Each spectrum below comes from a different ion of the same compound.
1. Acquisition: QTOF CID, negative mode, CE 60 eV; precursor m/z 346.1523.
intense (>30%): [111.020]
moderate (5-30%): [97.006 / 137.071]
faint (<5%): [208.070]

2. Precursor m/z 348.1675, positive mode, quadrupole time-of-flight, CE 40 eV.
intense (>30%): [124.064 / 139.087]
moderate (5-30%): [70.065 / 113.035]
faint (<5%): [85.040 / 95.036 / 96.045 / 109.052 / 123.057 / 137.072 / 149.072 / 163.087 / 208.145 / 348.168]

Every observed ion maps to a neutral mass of 347.1596 from 346.1523 as [M-H]-; 347.1602 from 348.1675 as [M+H]+.
{"formula": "C16H21N5O4", "fragments": "from the [M-H]- precursor, 137.071 C7H9N2O-, 111.020 C4H3N2O2-, 97.006 C3HN2O2-", "smiles": "CN(C)c1ncccc1OC1CCN(C(=O)CN2CC(=O)NC2=O)C1"}
